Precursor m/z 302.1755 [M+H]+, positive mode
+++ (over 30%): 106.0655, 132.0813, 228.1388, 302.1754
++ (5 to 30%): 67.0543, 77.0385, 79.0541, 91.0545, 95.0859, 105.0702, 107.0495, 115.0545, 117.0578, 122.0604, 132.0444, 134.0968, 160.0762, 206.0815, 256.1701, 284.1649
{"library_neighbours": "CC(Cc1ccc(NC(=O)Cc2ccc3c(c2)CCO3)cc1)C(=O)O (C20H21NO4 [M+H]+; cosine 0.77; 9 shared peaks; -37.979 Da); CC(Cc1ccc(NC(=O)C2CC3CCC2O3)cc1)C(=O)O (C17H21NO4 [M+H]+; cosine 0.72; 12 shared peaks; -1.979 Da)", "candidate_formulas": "C11H23N7OS (-0.8 ppm), C18H23NO3 (+1.4 ppm), C12H24N5O2P (+4.9 ppm), C16H20FN5 (-6.8 ppm), C16H22F3NO (+9.5 ppm); 17 CHNOPSFCl formulas within 10 ppm", "formula": "C18H23NO3", "precursor_ion": "C18H24NO3+", "fragments": "228.1388 C15H18NO+, 132.0813 C9H10N+, 106.0655 C7H8N+", "diagnostic_ions": "77.0385 = phenyl", "smiles": "CC(Cc1ccc(NC(=O)C2CCC=CCC2)cc1)C(=O)O", "instrument": "Bruker timsTOF Pro 2", "collision_energy": "20/40/60 eV combined", "ccs": "179.4"}
